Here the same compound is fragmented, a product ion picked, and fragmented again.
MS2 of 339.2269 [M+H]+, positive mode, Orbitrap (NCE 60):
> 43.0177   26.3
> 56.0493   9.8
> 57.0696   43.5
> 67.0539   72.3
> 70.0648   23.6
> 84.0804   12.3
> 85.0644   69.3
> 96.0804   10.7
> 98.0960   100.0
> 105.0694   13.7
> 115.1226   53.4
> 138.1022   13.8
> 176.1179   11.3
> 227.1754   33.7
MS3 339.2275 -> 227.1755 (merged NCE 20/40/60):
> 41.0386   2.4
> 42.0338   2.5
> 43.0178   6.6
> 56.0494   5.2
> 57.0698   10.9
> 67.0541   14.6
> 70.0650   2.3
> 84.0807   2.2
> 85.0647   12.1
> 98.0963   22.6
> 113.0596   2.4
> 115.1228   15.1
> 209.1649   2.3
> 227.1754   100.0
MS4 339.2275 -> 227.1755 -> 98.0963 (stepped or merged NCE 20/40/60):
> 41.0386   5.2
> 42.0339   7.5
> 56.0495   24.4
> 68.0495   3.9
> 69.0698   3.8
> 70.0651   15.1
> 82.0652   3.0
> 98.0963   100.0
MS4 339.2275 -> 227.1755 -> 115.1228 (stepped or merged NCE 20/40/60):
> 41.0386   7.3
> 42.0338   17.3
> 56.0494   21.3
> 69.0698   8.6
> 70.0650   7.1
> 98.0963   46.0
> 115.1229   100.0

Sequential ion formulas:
C18H31N2O4+ -(C6H8O2)-> C12H23N2O2+ -(C6H11NO2)-> C6H12N+
C18H31N2O4+ -(C6H8O2)-> C12H23N2O2+ -(C6H8O2)-> C6H15N2+
- MolecularFormula: C18H30N2O4
- Best-matching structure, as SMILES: C(=O)(C1CCCOC1)N1CCC(C)(CNC(=O)C2CCCOC2)C1
